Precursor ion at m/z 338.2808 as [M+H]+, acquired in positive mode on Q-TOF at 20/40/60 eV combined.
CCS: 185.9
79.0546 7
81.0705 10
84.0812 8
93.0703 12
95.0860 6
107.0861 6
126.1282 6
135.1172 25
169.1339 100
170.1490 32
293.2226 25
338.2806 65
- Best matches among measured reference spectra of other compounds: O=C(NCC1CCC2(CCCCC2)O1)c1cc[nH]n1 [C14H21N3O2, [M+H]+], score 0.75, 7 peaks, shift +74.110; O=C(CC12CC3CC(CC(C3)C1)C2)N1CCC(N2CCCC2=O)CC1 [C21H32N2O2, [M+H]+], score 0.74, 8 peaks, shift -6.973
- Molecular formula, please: C19H35N3O2
- Best-matching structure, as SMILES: CN(C)C1CCCC(NC(=O)N2CC(O)CC2C2CCCCC2)C1
